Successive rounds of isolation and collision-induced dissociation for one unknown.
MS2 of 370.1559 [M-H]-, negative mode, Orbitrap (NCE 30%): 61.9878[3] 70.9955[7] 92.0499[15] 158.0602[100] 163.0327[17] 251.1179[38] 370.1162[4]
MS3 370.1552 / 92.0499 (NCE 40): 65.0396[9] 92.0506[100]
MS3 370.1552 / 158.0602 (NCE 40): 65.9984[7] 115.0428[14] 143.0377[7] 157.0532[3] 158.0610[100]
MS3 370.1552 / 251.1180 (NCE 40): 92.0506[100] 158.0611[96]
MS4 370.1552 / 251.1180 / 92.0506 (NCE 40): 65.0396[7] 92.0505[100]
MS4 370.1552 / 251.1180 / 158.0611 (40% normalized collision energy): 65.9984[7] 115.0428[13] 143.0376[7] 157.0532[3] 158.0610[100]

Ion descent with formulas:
C23H20N3O2-, minus C17H14N2O2 gives C6H6N-
C23H20N3O2-, minus C13H12N2O gives C10H8NO-
C23H20N3O2-, minus C7H5NO gives C16H15N2O-, minus C10H9NO gives C6H6N-
C23H20N3O2-, minus C7H5NO gives C16H15N2O-, minus C6H7N gives C10H8NO-
Deduce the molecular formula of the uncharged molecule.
C23H21N3O2
Annotated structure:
c1ccc(N2C(=O)c3ccccc3NC2(C)CC(=O)Nc2ccccc2)cc1
